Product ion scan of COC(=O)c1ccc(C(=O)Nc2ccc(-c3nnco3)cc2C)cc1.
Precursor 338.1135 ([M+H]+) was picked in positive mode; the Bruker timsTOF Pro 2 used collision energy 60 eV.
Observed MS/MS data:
#,mz,Rel. Int.,label
1,75.0240,165,C6H3+
2,76.0324,54,C6H4+
3,77.0396,227,C6H5+
4,79.0552,112,C6H7+
5,92.0255,24,
6,103.0184,579,C7H3O+
7,104.0261,191,
8,107.0500,89,C7H7O+
9,119.0135,176,C7H3O2+
10,120.0213,222,
11,135.0448,999,C8H7O2+
12,162.0563,22,C9H8NO2+
13,163.0395,686,C9H7O3+
14,163.0516,110,
15,165.0715,30,
16,180.0809,23,C13H10N+
